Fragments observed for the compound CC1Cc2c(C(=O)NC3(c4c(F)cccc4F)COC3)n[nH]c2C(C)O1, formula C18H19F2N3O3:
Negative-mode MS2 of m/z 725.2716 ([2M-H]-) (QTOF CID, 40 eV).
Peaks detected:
strong (>30%): 176.083 342.126
medium (5-30%): 312.116
weak (<5%): 298.100
CCS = 265.7
